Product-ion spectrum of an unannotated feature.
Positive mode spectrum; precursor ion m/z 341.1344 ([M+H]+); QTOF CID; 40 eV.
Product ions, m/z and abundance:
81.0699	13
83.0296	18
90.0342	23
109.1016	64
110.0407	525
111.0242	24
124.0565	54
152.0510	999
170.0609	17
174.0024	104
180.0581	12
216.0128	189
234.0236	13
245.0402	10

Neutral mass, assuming [M+H]+: 341.1344 - 1.0073 = 340.1271 Da.
Q: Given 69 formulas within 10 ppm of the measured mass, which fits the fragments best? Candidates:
C16H19ClF2N4 +1.4 ppm, 99%
C14H15F3N6O +3.5 ppm, 99%
C16H21FN2O3S +4.2 ppm, 100%
Result: C16H21FN2O3S explains the most MS/MS signal at +4.2 ppm, RDBE 7.
Reading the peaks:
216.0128 C8H7FNO3S+, loss of C8H15N
174.0024 C6H5FNO2S+, loss of C10H17NO
152.0510 C8H7FNO+, loss of C8H15NO2S
124.0565 C7H7FN+, loss of C9H15NO3S
110.0407 C6H5FN+, loss of C10H17NO3S
109.1016 C8H13+, loss of C8H9FN2O3S
Here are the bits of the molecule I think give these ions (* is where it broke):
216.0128 *S(=O)(=O)c1ccc(F)c(NC(C)=O)c1
174.0024 *Nc1cc(S(*)(=O)=O)ccc1F
152.0510 *c1ccc(F)c(NC(C)=O)c1
110.0407 *Nc1cc(*)ccc1F
Formula C16H21FN2O3S - structure N1(S(=O)(=O)c2ccc(F)c(NC(C)=O)c2)CCC2CCCCC21.
Isomers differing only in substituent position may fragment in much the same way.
